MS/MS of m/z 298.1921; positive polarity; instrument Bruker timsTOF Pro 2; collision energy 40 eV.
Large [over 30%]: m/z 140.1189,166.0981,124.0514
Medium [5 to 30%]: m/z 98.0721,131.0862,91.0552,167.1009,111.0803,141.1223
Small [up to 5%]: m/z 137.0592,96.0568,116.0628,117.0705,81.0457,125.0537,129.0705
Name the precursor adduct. [M+H]+
Elemental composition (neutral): C18H23N3O
Best-matching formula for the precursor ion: C18H24N3O+
Determine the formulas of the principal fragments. 166.0981 C8H12N3O+, 140.1189 C7H14N3+, 124.0514 C5H6N3O+
Structural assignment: CCCc1cc(NC(=O)CC2CC2c2ccccc2)n(C)n1
